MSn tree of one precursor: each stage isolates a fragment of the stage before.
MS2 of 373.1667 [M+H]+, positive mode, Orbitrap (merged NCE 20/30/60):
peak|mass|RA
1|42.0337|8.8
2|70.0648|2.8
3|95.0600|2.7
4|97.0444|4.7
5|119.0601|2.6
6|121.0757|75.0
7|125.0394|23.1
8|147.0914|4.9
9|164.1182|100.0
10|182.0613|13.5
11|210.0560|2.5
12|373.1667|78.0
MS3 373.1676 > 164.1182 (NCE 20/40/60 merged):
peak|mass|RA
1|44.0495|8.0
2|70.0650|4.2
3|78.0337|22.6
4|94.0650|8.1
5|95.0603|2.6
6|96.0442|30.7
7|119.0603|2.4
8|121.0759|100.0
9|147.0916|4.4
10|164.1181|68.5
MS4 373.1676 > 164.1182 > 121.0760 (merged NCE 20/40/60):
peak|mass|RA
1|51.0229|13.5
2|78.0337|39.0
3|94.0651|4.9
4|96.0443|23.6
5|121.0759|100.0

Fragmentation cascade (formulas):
C19H22FN4O3+ -(C10H8FNO3)-> C9H14N3+ -(C2H5N)-> C7H9N2+
Formula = C19H21FN4O3
Smiles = O=C(COc1ccc(F)cc1)NCC(=O)N1CCN(c2ccccn2)CC1
Name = 2-(4-FLUOROPHENOXY)-N-{2-OXO-2-[4-(PYRIDIN-2-YL)PIPERAZIN-1-YL]ETHYL}ACETAMIDE
